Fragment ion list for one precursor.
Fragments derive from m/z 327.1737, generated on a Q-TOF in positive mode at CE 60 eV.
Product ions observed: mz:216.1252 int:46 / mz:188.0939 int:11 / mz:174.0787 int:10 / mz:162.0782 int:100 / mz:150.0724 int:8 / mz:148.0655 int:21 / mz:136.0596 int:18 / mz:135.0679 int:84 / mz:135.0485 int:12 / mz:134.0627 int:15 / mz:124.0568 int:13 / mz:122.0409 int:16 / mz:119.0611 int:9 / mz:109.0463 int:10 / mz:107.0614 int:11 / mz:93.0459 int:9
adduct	[M+H]+
neutral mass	326.1655
fragments	216.1252 C11H14N5+, 162.0782 C7H8N5+, 135.0679 C6H7N4+, 124.0568 C7H7FN+, 122.0409 C7H5FN+
diagnostic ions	109.0463 = fluorobenzyl
formula	C17H19FN6
rdbe	11
groups	aniline nitrogen, benzene ring, piperidine, aryl fluoride
smiles	Cc1nnc2ccc(N3CCC(Nc4ccccc4F)CC3)nn12
